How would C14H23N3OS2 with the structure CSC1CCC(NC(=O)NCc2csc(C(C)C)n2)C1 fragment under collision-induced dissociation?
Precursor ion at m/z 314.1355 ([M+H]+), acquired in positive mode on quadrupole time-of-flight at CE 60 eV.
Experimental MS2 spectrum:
- +++ (over 30%): 70.9954 / 140.0536 / 122.0843
- ++ (5 to 30%): 67.0549 / 137.1071 / 95.0605 / 70.0655 / 118.0654 / 142.0491 / 121.0762 / 91.0547
- + (up to 5%): 117.0568 / 65.0388 / 98.0062
Collision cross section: 177.3
